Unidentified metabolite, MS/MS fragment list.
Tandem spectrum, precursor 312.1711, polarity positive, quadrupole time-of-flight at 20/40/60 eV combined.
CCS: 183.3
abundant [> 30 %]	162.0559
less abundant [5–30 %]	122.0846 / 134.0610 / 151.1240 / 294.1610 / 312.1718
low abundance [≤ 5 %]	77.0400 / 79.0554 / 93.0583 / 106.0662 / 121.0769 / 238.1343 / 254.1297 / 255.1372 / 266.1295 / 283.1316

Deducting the [M+H]+ adduct from the precursor gives 312.1711 - 1.0073 = 311.1638 Da.
Within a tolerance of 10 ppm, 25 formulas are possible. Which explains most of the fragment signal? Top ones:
C18H21N3O2 +1.4 ppm, 94%
C15H22FN3O3 -2.2 ppm, 89%
C8H19F2N9O2 +2.7 ppm, 86%
C13H22ClN7 +4.2 ppm, 88%
C15H25N3O2S -9.4 ppm, 87%
C18H21N3O2 (+1.4 ppm, RDBE 10) gives the best fit to the product ions.
Fragment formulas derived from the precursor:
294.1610 C18H20N3O+, loss of water (H2O)
162.0559 C9H8NO2+, loss of C9H14N2
151.1240 C9H15N2+, loss of C9H7NO2
134.0610 C8H8NO+, loss of C10H14N2O
122.0846 C7H10N2+, loss of C11H12NO2
106.0662 C7H8N+, loss of C11H14N2O2
79.0554 C6H7+, loss of C12H15N3O2
Fragment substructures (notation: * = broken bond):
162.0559 *C(=O)c1cc2c([nH]c1=O)CCC2
151.1240 *Nc1cccc(N(C)CC)c1
134.0610 *c1cc2c([nH]c1=O)CCC2
122.0846 *Nc1cccc(N(*)C)c1
Confirmed: CCN(C)c1cccc(NC(=O)c2cc3c([nH]c2=O)CCC3)c1 (C18H21N3O2).
